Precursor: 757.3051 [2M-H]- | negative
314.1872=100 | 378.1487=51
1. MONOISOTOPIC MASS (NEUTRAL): 379.1566
2. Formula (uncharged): C18H25N3O4S
3. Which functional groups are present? amide, sulfonamide, pyridine, morpholine
4. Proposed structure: c1(C(=O)N2CC(C)(C)OC3(CC4CCC3C4)C2)ccc(S(N)(=O)=O)nc1
5. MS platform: Bruker timsTOF Pro 2
6. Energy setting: 60 eV
7. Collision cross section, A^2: 274.0
